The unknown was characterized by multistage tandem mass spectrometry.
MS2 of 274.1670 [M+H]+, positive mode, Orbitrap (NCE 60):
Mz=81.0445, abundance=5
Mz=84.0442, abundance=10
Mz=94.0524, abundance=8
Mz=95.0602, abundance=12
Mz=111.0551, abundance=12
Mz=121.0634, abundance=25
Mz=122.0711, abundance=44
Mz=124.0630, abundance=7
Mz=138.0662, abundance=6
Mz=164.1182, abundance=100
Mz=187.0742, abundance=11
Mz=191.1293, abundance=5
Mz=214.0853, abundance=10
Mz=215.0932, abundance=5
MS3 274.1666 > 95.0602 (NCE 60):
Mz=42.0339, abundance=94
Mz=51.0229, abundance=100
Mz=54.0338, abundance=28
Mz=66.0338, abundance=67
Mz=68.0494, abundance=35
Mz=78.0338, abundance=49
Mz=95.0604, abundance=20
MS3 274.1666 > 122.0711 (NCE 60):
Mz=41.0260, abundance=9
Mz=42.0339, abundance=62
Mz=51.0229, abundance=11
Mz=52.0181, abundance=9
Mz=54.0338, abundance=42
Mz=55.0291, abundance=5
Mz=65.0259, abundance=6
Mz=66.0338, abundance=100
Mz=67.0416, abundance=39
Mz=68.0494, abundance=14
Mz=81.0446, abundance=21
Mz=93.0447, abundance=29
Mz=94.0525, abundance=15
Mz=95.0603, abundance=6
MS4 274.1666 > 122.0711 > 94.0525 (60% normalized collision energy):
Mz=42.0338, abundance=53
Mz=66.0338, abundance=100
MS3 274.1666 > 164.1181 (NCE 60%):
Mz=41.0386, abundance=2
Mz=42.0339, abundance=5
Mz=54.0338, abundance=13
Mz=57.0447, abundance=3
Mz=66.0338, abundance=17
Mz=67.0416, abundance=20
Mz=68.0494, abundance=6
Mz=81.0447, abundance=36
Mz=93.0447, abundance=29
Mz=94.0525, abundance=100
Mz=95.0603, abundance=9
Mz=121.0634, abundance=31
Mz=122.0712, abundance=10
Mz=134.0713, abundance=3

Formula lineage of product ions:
C14H20N5O+ -(C9H13N3O)-> C5H7N2+
C14H20N5O+ -(C8H12N2O)-> C6H8N3+ -(CH2N)-> C5H6N2+
C14H20N5O+ -(C5H6N2O)-> C9H14N3+
Formula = C14H19N5O
Smiles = Cc1cc(=O)[nH]c(CNc2cc(CC(C)C)ncn2)n1
